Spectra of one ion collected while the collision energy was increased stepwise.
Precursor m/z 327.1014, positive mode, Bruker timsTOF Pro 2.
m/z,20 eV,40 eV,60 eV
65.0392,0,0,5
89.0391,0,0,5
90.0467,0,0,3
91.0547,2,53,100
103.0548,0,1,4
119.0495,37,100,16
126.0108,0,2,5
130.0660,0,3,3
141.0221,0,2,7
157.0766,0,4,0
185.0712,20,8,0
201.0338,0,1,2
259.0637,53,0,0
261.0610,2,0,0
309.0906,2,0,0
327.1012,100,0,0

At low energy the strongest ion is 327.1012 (C17H16ClN4O+), but at high energy 91.0547 (C7H7+) outgrows it.
{"adduct": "[M+H]+", "fragments": "259.0637 C14H12ClN2O+; 185.0712 C11H9N2O+; 119.0495 C8H7O+; 91.0547 C7H7+", "formula": "C17H15ClN4O", "smiles": "O=C(NCc1ccc(Cl)cn1)c1cccc(Cn2ccnc2)c1", "name": "N-[(5-chloropyridin-2-yl)methyl]-3-[(1H-imidazol-1-yl)methyl]benzamide"}
